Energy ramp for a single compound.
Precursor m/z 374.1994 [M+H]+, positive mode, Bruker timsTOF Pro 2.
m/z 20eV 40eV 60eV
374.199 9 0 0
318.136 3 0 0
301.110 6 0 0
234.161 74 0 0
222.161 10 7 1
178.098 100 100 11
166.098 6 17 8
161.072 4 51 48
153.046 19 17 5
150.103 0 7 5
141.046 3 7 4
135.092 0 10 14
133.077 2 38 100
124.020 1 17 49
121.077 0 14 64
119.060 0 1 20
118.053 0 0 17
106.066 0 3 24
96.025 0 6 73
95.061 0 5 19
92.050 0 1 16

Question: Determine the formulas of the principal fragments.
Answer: 234.161 C13H20N3O+; 222.161 C12H20N3O+; 166.098 C8H12N3O+; 153.046 C7H6FN2O+; 124.020 C6H3FNO+; 121.077 C7H9N2+; 119.060 C7H7N2+; 96.025 C5H3FN+
Question: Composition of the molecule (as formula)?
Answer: C19H24FN5O2
Question: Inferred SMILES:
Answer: Cn1cc(C2C(CNC(=O)c3ncccc3F)CC(=O)N2C(C)(C)C)cn1
